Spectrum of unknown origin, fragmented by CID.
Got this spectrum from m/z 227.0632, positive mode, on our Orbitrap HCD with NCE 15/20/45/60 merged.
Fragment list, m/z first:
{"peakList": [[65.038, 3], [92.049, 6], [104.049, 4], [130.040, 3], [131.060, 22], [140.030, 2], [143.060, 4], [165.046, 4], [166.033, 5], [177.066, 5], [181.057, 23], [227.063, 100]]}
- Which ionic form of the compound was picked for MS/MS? [M+H]+
- Determine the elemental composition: C10H8F2N2O2
- Contained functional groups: carboxylic acid; benzene ring; imidazole
- 2D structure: Cn1c(C(F)(F)C(=O)O)nc2ccccc21
